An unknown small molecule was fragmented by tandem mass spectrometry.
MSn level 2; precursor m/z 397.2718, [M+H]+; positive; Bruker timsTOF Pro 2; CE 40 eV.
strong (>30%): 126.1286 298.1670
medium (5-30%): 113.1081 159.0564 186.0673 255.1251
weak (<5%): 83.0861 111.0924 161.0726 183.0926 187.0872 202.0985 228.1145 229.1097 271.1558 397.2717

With [M+H]+ as the ion type, we get M = 397.2718 - 1.0073 = 396.2645.
Within 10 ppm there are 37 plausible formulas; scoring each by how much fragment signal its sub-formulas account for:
C14H34ClFN10 +1.2 ppm, 98%
C22H32N6O +1.9 ppm, 100%
C17H32F4N6 +5.2 ppm, 85%
Candidate C22H32N6O preferred (+1.9 ppm, RDBE 10); candidates such as C14H34ClFN10 achieve the same coverage only with more heteroatom kinds.
Major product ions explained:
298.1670 C16H20N5O+, loss of C6H13N
255.1251 C14H15N4O+, loss of C8H18N2
186.0673 C10H8N3O+, loss of C12H25N3
126.1286 C8H16N+, loss of C14H17N5O
113.1081 C6H13N2+, loss of C16H20N4O
Taken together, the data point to 1-[2-(2,5-dimethylpyrrolidin-1-yl)ethyl]-4-[5-methyl-2-(4H-1,2,4-triazol-4-yl)benzoyl]piperazine (C22H32N6O; Cc1ccc(-n2cnnc2)c(C(=O)N2CCN(CCN3C(C)CCC3C)CC2)c1).
